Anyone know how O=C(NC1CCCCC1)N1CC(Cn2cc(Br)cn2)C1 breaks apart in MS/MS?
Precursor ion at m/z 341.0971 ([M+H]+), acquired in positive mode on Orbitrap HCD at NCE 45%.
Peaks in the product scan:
over 30%:
198.9865 241.9924
5 to 30%:
216.0132
up to 5%:
55.0542 70.0649 83.0853 96.0442 113.0707 120.0680 158.9552 259.0192 341.0972
